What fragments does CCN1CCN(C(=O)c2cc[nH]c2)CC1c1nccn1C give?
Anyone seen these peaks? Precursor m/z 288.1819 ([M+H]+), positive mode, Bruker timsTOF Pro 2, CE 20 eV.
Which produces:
83.061	11 C4H7N2+;
94.029	5 C5H4NO+;
113.108	15 C6H13N2+;
206.129	100 C11H16N3O+;
288.182	22 C15H22N5O+
Collision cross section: 163.5
